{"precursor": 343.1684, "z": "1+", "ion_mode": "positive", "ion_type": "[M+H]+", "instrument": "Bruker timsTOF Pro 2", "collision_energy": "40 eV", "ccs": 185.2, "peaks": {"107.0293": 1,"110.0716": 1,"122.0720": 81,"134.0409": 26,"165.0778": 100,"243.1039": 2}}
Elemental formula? C17H19FN6O
Contained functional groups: nitrile, urea, benzene ring, aryl fluoride
Structure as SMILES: N(Cc1nnc2n1CCC2)C(=O)N(CC)Cc1ccc(C#N)cc1F
